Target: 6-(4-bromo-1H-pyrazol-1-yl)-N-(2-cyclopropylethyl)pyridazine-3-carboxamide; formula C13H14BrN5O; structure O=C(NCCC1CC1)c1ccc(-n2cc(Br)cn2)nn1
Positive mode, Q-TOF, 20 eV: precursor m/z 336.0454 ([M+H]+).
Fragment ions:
# m/z, rel_int, assignment
250.9569, 579, C8H4BrN4O+
267.9833, 292, C8H7BrN5O+
268.9674, 33, 
279.9828, 1000, C9H7BrN5O+
318.0393, 24, 
336.0459, 421, C13H15BrN5O+
